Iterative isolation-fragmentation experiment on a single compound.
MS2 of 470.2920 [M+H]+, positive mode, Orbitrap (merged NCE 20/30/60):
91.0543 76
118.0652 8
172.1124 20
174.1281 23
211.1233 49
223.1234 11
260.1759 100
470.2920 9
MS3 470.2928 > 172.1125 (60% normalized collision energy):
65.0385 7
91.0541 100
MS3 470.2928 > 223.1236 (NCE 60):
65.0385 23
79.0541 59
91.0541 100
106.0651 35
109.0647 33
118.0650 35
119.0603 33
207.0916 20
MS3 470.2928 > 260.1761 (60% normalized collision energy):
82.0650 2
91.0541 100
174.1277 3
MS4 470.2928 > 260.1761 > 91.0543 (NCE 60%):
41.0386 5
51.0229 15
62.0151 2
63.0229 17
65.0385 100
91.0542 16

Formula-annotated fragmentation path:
C29H36N5O+ -(C17H22N4O)-> C12H14N+
C29H36N5O+ -(C14H21N3O)-> C15H15N2+
C29H36N5O+ -(C14H14N2)-> C15H22N3O+ -(C8H15N3O)-> C7H7+
FORMULA	C29H35N5O
CLASS	Benzylpiperidines
SMILES	Cc1ccc(-n2cc(C3=CCN(CC(=O)NC4CCN(Cc5ccccc5)CC4)CC3)cn2)cc1
NAME	N-(1-BENZYLPIPERIDIN-4-YL)-2-{4-[1-(4-METHYLPHENYL)-1H-PYRAZOL-4-YL]-1,2,3,6-TETRAHYDROPYRIDIN-1-YL}ACETAMIDE
